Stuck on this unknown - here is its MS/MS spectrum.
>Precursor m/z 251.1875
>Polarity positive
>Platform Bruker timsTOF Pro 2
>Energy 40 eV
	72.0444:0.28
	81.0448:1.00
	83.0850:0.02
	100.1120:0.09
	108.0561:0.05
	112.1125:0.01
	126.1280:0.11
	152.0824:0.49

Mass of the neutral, [M+H]+ basis: 251.1875 - 1.0073 = 250.1802 Da
My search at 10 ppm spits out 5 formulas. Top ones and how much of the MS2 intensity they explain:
C10H23FN4O2 -1.1 ppm, 25%
C11H27N2O2P -3.2 ppm, 51%
C13H22N4O +3.4 ppm, 100%
C12H27ClN2O -3.9 ppm, 31%
C12H26O5 +8.8 ppm, 0%
Fragment-based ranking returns C13H22N4O; error = +3.4 ppm, RDBE = 5.
Taking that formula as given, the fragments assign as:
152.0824 C7H10N3O+, loss of C6H13N
126.1280 C8H16N+, loss of C5H7N3O
108.0561 C5H6N3+, loss of C8H17NO
100.1120 C6H14N+, loss of C7H9N3O
81.0448 C4H5N2+, loss of C9H18N2O
72.0444 C3H6NO+, loss of C10H17N3
Record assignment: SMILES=CC1CCCN(CCNC(=O)Cn2cccn2)C1; formula=C13H22N4O
